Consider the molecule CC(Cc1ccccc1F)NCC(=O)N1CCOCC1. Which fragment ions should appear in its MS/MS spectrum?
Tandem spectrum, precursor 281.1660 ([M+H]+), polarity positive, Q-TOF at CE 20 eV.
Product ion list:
88.0768:9, 109.0459:20, 137.0771:18, 145.0983:28, 166.1035:96, 281.1667:100
